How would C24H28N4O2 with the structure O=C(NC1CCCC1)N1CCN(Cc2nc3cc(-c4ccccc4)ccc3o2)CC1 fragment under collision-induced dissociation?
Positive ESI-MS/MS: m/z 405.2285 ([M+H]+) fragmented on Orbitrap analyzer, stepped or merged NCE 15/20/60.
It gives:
mz = { 294.1603,99.0915,70.0650,56.0494,44.0495 };
intensity = { 100,77,10,8,3 };
